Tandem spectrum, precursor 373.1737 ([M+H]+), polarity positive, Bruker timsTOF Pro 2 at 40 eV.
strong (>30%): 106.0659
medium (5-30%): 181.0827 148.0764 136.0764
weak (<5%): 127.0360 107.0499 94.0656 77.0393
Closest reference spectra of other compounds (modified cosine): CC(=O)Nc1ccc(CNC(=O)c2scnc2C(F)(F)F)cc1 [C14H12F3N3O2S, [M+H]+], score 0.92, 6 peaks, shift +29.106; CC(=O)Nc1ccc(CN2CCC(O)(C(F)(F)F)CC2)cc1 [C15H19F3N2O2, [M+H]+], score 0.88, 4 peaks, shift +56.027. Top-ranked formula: C21H22F2N2O2. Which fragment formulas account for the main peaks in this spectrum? 181.0827 C11H11F2+, 127.0360 C7H5F2+, 94.0656 C6H8N+. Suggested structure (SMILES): CC(=O)Nc1ccc(CNC(=O)C2(c3cc(F)cc(F)c3)CCCC2)cc1.
